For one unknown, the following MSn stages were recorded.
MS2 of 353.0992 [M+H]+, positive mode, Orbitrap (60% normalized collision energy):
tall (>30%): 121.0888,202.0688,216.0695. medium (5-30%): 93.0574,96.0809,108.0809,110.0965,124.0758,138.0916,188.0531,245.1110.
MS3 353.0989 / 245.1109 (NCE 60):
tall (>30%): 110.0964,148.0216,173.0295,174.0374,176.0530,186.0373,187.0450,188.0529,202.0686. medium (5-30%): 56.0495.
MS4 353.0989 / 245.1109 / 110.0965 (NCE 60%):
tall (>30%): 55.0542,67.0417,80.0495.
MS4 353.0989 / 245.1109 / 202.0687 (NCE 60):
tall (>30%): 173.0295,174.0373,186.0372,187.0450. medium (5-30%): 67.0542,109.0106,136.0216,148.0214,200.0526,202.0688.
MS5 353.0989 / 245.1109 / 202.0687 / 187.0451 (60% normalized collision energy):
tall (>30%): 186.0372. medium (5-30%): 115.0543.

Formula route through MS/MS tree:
C16H21N2O3S2+, minus C2H4O3S gives C14H17N2S+, minus C7H5NS gives C7H12N+
C16H21N2O3S2+, minus C2H4O3S gives C14H17N2S+, minus C2H5N gives C12H12NS+, minus CH3 gives C11H9NS+
- What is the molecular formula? C16H20N2O3S2
- 2D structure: O=S1(=O)CC(O)C(N2CCC(c3nc4ccccc4s3)CC2)C1
